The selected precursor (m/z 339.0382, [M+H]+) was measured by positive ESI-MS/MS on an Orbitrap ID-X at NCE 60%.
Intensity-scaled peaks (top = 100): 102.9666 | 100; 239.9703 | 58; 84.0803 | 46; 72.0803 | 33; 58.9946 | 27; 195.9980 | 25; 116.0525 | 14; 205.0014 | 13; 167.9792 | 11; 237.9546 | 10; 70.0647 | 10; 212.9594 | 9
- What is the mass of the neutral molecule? 338.0314
- Precursor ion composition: C15H16ClN2OS2+
- Interpreted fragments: 239.9703 C10H7ClNS2+; 84.0803 C5H10N+; 72.0803 C4H10N+
- m/z 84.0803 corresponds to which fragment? C5H10N+
- The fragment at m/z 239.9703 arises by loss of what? C5H9NO
- Structurally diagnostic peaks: 70.0647 = pyrrolinium (proline/pyrrolidine immonium)
- MolecularFormula: C15H15ClN2OS2
- Ring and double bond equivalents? 9
- Contained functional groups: amide, thioether, benzene ring, pyrrolidine, thiazole, aryl chloride
- Report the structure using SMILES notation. n1c(-c2ccc(Cl)cc2)csc1SCC(=O)N1CCCC1
